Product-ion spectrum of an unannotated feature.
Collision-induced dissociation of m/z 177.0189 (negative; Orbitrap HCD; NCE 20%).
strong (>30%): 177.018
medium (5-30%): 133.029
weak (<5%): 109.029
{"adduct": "[M-H]-", "formula": "C9H6O4", "name": "5,7-Dihydroxycoumarin", "smiles": "O=c1ccc2c(O)cc(O)cc2o1", "main_family": "Rutaceae"}
